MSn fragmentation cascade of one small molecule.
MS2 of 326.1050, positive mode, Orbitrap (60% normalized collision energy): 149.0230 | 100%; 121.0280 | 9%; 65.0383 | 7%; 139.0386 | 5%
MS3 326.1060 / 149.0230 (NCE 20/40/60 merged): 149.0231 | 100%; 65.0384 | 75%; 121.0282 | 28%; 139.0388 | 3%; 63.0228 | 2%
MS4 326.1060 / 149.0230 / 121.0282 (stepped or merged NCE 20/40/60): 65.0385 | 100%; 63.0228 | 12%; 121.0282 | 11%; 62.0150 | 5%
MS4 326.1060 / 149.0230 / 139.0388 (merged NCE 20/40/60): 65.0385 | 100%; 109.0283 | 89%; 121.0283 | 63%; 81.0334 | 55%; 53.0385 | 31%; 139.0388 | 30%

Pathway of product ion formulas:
C15H20NO5S+, minus C7H15NO2S gives C8H5O3+, minus CO gives C7H5O2+
Adduct: [M+H]+
Formula: C15H19NO5S
Smiles: CC(C)CS(=O)(=O)C1CN(C(=O)c2ccc3c(c2)OCO3)C1
